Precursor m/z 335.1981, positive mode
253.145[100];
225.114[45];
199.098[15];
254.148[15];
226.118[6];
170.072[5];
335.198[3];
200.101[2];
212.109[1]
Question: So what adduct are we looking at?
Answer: [M+H]+
Question: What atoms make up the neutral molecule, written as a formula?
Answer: C19H22N6
Question: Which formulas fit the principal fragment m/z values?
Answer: 253.145 C15H17N4+; 225.114 C13H13N4+; 199.098 C11H11N4+
Question: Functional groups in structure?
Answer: pyridine, piperidine, pyrazole, pyrimidine
Question: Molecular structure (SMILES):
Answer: Cc1cnn(C2CCCN(c3cc(C)nc(-c4cccnc4)n3)C2)c1
Question: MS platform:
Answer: Bruker timsTOF Pro 2
Question: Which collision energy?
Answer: 40 eV
Question: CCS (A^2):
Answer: 179.9
